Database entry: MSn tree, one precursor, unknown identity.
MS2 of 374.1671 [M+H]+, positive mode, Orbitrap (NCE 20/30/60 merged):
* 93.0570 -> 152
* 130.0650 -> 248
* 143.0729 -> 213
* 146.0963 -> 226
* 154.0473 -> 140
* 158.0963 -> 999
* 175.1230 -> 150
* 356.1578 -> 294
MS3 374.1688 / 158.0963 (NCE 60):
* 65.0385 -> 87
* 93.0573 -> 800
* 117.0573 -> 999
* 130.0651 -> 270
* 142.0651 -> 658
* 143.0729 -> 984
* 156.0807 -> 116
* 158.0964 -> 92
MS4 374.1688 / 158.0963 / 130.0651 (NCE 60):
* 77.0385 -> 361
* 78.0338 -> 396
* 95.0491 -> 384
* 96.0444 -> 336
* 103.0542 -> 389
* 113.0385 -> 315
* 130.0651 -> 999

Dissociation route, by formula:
C17H23F3N3O3+, minus C6H11F3N2O3 gives C11H12N+, minus C2H4 gives C9H8N+
1. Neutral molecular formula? C17H22F3N3O3
2. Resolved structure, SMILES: CC(C)(NC(=O)C(F)(F)F)C(=O)N1CCC(O)(Cc2ccccn2)CC1
